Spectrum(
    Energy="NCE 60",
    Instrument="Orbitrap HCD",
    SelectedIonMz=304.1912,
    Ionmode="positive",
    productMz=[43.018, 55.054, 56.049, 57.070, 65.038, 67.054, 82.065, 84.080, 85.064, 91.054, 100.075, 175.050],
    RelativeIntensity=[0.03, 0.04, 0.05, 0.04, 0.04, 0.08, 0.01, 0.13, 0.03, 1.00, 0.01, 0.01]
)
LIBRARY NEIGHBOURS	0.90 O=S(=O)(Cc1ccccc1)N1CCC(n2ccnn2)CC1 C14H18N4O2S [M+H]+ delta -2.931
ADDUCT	[M+H]+
CANDIDATE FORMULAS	C11H25N7OS (-0.7 ppm), C18H25NO3 (+1.6 ppm), C16H27F2NS (+2.3 ppm); 7 CHNOPSFCl formulas within 5 ppm
FORMULA	C18H25NO3
FRAGMENTS	91.054 C7H7+, 84.080 C5H10N+, 67.054 C5H7+
DIAGNOSTIC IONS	91.054 = benzyl/tropylium; 84.080 = tetrahydropyridinium (piperidine type); 57.070 = butyl cation
GROUPS	amide; benzene ring; piperidine
SMILES	O=C(C1CCCOC1)N1CCC(OCc2ccccc2)CC1
